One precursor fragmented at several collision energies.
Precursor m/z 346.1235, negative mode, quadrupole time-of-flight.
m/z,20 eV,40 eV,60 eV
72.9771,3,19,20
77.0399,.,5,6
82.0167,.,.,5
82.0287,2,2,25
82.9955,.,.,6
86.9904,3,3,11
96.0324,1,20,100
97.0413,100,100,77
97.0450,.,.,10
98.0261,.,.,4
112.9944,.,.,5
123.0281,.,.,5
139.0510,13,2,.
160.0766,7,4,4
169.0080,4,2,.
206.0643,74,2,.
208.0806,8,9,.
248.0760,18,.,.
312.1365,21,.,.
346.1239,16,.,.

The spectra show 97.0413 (C4H5N2O-) as the strongest signal at low energy, with 96.0324 (C4H4N2O-) taking its place at high energy.
What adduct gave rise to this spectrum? [M-H]-
Assigned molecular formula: C17H21N3O3S
Name: 2-({[(5-methyl-1,2-oxazol-3-yl)carbamoyl]methyl}sulfanyl)-N-(1-phenylpropyl)acetamide
Report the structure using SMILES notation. CCC(NC(=O)CSCC(=O)Nc1cc(C)on1)c1ccccc1
